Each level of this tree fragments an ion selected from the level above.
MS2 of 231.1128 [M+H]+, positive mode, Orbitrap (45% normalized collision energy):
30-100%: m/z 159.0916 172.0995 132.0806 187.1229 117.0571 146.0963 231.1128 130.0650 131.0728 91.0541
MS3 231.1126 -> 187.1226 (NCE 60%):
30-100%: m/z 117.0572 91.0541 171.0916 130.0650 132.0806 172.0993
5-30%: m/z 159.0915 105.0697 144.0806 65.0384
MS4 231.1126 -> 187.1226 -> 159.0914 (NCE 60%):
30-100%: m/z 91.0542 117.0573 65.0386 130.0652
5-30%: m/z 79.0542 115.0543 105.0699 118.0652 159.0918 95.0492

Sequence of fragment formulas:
C13H15N2O2+ -(CO2)-> C12H15N2+ -(C2H4)-> C10H11N2+
{"formula": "C13H14N2O2", "smiles": "CCc1c(C(=O)O)cnn1-c1ccc(C)cc1", "name": "5-ethyl-1-(4-methylphenyl)-1H-pyrazole-4-carboxylic acid"}
